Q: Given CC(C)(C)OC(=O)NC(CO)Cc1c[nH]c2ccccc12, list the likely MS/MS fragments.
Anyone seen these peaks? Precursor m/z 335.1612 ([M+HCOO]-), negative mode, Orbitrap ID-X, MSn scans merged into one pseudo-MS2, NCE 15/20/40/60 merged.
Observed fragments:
[
    41.998 75
    44.998 23
    65.998 6
    142.066 6
    152.010 3
    169.077 2
    189.103 4
    210.031 4
    215.082 100
    220.019 3
    244.019 27
    271.029 10
    287.024 13
    289.155 59
]
